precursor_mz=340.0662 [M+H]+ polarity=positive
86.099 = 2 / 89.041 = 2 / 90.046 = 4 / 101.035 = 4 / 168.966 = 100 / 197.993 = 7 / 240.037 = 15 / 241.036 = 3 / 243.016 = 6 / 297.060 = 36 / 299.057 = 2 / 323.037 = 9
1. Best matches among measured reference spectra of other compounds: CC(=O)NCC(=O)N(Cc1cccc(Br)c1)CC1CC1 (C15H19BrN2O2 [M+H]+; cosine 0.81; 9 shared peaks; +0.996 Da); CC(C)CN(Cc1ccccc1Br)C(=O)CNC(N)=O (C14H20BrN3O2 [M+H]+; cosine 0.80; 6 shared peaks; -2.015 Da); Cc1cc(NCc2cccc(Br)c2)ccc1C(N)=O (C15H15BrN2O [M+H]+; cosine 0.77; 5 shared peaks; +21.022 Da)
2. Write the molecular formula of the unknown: C14H18BrN3O2
3. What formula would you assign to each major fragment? 297.060 C13H18BrN2O+; 240.037 C11H15BrN+; 168.966 C7H6Br+
4. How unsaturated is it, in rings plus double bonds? 7
5. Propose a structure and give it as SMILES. NC(=O)NCC(=O)N(Cc1cccc(Br)c1)CC1CC1
6. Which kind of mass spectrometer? Bruker timsTOF Pro 2
7. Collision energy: 20/40/60 eV combined
8. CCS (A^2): 239.7
